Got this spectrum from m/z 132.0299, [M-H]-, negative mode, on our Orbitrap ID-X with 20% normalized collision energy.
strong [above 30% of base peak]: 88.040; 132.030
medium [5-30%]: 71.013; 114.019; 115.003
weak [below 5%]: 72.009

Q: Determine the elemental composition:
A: C4H7NO4
Q: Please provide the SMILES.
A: OC(=O)CC(N)C(=O)O
